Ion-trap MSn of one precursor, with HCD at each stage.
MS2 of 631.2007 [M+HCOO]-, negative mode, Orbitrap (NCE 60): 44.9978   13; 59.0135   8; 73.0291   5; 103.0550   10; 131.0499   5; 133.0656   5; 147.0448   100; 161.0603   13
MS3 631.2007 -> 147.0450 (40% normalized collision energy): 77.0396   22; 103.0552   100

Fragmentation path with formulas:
C31H35O14- -(C22H28O12)-> C9H7O2-
Formula: C30H34O12
Smiles: CC1OC(OCC2OC(OC(=O)C=Cc3ccccc3)C(O)C(O)C2O)C(O)C(OC(=O)C=Cc2ccccc2)C1O
